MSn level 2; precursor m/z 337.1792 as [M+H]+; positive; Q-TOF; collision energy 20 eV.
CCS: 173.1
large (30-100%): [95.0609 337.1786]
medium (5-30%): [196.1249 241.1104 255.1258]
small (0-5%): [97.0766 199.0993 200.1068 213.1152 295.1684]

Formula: C15H21FN6O2. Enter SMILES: Cc1nc(C(=O)N(C)CC2CC(F)CN2Cc2ccnn2C)no1.
